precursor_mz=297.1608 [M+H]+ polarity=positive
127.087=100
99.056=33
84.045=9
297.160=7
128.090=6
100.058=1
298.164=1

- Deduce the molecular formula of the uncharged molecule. C18H20N2O2
- Best-matching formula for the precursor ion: C18H21N2O2+
- double_bond_equivalents: 10
- Identify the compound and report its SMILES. N(CCOc1ccccc1-c1ccccc1)C(=O)N1CCC1
- Library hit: N-(2-{[1,1'-biphenyl]-2-yloxy}ethyl)azetidine-1-carboxamide
- MS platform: Bruker timsTOF Pro 2
- Collision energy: stepped 20/40/60 eV
- CCS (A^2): 167.7
